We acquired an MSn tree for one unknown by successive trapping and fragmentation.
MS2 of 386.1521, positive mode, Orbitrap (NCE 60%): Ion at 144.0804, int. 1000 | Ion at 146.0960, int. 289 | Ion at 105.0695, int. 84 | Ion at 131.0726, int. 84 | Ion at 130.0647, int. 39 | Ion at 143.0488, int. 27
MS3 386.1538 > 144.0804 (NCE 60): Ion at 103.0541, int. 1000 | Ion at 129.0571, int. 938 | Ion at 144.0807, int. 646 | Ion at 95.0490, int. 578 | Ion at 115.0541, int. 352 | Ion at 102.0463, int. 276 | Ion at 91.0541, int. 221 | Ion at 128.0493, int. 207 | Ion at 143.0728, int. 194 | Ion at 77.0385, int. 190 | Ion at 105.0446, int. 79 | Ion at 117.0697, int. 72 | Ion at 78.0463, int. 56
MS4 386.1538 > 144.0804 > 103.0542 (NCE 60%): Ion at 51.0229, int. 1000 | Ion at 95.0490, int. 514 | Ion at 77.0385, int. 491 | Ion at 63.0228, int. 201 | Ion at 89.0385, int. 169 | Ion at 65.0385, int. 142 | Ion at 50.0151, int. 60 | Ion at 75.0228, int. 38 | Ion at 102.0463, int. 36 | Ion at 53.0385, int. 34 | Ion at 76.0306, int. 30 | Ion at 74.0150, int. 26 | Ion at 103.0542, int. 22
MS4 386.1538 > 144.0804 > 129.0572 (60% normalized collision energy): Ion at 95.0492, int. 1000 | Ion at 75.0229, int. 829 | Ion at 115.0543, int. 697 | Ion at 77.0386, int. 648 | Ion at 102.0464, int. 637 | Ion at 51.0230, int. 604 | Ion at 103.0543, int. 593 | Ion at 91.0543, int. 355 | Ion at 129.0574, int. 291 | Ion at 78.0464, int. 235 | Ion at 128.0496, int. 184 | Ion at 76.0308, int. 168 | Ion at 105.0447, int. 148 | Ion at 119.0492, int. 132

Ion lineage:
C20H24N3O3S+ -(C10H14N2O3S)-> C10H10N+ -(C2H3N)-> C8H7+
C20H24N3O3S+ -(C10H14N2O3S)-> C10H10N+ -(CH3)-> C9H7N+
Adduct	[M+H]+
Formula	C20H23N3O3S
Smiles	CN1Cc2ccccc2C(NC(=O)c2cc3c(c(S(N)(=O)=O)c2)CCC3)C1
